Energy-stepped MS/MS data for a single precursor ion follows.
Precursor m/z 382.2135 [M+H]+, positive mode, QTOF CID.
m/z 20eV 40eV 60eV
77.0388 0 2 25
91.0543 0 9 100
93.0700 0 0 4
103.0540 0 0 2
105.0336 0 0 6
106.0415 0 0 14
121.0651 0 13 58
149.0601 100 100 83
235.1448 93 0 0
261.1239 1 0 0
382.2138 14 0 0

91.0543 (C7H7+) becomes the base peak at high energy, while 149.0601 (C9H9O2+) holds that role at low energy.
{"fragments": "235.1448 C13H19N2O2+; 149.0601 C9H9O2+; 121.0651 C8H9O+; 106.0415 C5H4N3+; 91.0543 C7H7+; 77.0388 C6H5+", "formula": "C22H27N3O3", "smiles": "COc1cc(C(=O)N2CCN(C(=O)NCCc3ccccc3)CC2)ccc1C"}
